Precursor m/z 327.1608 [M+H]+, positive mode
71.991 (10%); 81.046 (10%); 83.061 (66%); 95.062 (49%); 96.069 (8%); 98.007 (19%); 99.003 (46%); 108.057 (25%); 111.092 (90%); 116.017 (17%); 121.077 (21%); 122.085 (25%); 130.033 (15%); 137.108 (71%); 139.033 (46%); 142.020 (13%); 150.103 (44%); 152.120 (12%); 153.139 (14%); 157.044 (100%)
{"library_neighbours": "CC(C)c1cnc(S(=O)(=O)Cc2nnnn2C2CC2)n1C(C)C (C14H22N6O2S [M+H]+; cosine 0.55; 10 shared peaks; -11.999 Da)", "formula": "C13H22N6O2S", "smiles": "CC(C)c1cnc(S(=O)(=O)C(C)c2nnnn2C)n1C(C)C", "instrument": "Bruker timsTOF Pro 2", "collision_energy": "40 eV", "ccs": "173.3"}
